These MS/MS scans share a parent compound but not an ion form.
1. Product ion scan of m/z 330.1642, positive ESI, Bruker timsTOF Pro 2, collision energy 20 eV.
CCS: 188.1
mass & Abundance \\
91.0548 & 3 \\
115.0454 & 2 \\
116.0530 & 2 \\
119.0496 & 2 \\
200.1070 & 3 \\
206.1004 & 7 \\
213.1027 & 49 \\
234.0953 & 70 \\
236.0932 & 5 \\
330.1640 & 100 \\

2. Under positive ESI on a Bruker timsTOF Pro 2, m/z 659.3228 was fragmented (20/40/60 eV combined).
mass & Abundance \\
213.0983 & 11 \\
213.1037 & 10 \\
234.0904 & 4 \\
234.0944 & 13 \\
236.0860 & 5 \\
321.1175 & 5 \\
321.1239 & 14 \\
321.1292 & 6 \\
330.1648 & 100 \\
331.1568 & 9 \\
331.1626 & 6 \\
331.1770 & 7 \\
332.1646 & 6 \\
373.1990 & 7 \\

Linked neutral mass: 329.1569 from 330.1642 as [M+H]+; 329.1578 from 659.3228 as [2M+H]+
1. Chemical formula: C18H23N3OS
2. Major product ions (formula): from the [2M+H]+ precursor, 330.1648 C18H24N3OS+, 234.0944 C13H16NOS+, 213.1037 C13H13N2O+
3. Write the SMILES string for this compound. n1c(C)cc(C)n1Cc1ccc(C(=O)N2CCCSCC2)cc1
